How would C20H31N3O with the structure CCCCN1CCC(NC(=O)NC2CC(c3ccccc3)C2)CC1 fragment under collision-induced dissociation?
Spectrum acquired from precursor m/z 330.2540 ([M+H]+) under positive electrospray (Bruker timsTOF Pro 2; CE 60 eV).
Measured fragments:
70.066 ... 0.14 "C4H8N+", 84.081 ... 0.26 "C5H10N+", 91.055 ... 0.48 "C7H7+", 96.081 ... 0.15 "C6H10N+", 98.097 ... 1.00 "C6H12N+", 111.105 ... 0.06 "C7H13N+",
115.055 ... 0.07 "C9H7+", 116.062 ... 0.12 "C9H8+", 129.070 ... 0.07 "C10H9+", 131.086 ... 0.10 "C10H11+", 138.129 ... 0.05 "C9H16N+", 140.144 ... 0.57 "C9H18N+"
CCS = 193.2
